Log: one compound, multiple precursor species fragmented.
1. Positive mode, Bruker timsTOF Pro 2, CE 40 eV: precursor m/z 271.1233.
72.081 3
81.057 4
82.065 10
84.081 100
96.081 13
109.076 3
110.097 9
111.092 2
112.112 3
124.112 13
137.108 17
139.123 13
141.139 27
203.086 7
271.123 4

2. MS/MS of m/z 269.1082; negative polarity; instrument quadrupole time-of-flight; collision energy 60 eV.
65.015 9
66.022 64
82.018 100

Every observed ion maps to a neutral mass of 270.1160 from 271.1233 as [M+H]+; 270.1155 from 269.1082 as [M-H]-.
1. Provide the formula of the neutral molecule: C11H18N4O2S
2. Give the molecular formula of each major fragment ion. from the [M-H]- precursor, 66.022 C3H2N2-; 65.015 C3HN2-
3. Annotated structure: CC1CN2CCCC2CN1S(=O)(=O)c1ncc[nH]1
